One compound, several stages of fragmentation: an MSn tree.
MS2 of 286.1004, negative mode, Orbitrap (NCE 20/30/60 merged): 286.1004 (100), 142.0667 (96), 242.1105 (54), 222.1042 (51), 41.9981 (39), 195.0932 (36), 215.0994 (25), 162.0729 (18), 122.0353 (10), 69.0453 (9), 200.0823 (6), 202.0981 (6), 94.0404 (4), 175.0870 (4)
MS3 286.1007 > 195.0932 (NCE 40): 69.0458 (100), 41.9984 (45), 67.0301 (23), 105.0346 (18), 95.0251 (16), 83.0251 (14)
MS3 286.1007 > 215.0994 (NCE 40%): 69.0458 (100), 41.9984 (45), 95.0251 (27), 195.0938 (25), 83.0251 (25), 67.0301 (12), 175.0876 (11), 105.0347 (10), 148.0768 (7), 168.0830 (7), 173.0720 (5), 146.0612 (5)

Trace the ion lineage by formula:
C12H14F2N3O3- -(C2H2FNO2)-> C10H12FN2O-
{"adduct": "[M-H]-", "formula": "C12H15F2N3O3", "smiles": "O=C(Nc1cnn(CC(=O)O)c1)C1CCC(F)(F)CC1"}
